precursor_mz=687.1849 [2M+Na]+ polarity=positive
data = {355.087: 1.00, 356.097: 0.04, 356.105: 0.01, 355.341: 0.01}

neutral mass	332.0977
formula	C12H20N4O3S2
fragments	355.087 C12H20N4NaO3S2+
instrument	Bruker timsTOF Pro 2
collision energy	20 eV
ccs	233.5
